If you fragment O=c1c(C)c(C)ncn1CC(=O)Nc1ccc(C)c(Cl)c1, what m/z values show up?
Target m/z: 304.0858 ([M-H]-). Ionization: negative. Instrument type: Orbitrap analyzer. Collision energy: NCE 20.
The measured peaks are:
S (over 30%): [304.086 [C15H15ClN3O2-]]
M (5 to 30%): [137.071 [C7H9N2O-]]
W (up to 5%): [123.056 [C6H7N2O-]]
